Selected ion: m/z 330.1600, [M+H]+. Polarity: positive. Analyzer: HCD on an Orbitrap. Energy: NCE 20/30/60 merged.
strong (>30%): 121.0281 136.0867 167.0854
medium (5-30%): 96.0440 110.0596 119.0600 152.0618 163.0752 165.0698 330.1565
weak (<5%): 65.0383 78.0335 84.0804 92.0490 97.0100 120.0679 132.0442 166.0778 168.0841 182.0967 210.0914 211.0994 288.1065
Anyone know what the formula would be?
C21H19N3O
Elucidated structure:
c1(C(C(=O)NN=C(C)c2ccccn2)c2ccccc2)ccccc1
Name:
2,2-diphenyl-N'-[1-(2-pyridinyl)ethylidene]acetohydrazide
